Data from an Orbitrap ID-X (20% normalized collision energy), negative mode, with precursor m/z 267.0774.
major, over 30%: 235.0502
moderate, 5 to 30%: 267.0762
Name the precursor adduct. [M-H]-
Formulas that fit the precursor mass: C15H12N2O3 (-0.4 ppm), C12H16ClF3O (+1.9 ppm), C10H15F3N2OS (-3.9 ppm), C10H12F4N2O2 (+4.4 ppm), C12H13FN2O4 (-4.7 ppm); 16 CHNOPSFCl formulas within 5 ppm
From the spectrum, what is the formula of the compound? C15H12N2O3
rdbe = 11
SMILES: [nH]1c(C(=O)OC)c(-c2ccc[nH]2)c2ccccc2c1=O
Name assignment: methyl 1-oxo-4-(1H-pyrrol-2-yl)-2H-isoquinoline-3-carboxylate
